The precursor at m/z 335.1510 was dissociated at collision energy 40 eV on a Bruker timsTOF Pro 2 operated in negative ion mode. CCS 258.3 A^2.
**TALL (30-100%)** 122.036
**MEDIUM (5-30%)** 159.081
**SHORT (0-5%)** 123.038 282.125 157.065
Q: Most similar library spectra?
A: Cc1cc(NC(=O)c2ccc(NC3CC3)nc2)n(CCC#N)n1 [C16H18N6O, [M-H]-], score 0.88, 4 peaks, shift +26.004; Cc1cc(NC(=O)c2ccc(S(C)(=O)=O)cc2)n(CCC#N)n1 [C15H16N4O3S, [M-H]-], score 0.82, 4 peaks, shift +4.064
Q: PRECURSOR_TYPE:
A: [M-H]-
Q: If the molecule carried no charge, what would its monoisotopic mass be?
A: 336.1586
Q: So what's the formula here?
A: C19H20N4O2
Q: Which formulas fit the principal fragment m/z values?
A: 159.081 C11H11O-; 122.036 C5H4N3O-
Q: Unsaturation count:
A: 12
Q: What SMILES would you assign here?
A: Cc1cc(NC(=O)c2oc3c(C)ccc(C)c3c2C)n(CCC#N)n1
